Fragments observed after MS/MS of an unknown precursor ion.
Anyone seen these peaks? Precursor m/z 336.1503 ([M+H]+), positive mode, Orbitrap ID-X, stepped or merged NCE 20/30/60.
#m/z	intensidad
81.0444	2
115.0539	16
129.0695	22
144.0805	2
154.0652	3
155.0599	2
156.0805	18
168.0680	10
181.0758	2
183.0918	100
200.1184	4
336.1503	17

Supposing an [M+H]+ ion, M works out to 336.1503 - 1.0073 = 335.1430 Da.
At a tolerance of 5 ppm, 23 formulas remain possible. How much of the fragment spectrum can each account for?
C20H18FN3O -1.1 ppm, 100%
C23H17N3 +2.3 ppm, 100%
C13H15F2N9 +3.5 ppm, 100%
Tie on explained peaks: C20H18FN3O vs C23H17N3. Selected C20H18FN3O at -1.1 ppm, RDBE 13.
Assign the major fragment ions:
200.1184 C12H14N3+, loss of C8H5FO
183.0918 C12H11N2+, loss of C8H8FNO
168.0680 C11H8N2+, loss of C9H11FNO
156.0805 C11H10N+, loss of C9H9FN2O
154.0652 C11H8N+, loss of C9H11FN2O
115.0539 C9H7+, loss of C11H12FN3O
Here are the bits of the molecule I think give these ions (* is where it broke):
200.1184 *N1CCc2[nH]cnc2C1c1ccccc1
183.0918 *CCc1[nH]cnc1C(*)c1ccccc1
168.0680 *Cc1[nH]cnc1C(*)c1ccccc1
Identified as 2-(2-FLUOROPHENYL)-1-{4-PHENYL-1H,4H,5H,6H,7H-IMIDAZO[4,5-C]PYRIDIN-5-YL}ETHAN-1-ONE (C20H18FN3O); SMILES: c1ccc(C2c3nc[nH]c3CCN2C(=O)Cc2ccccc2F)cc1
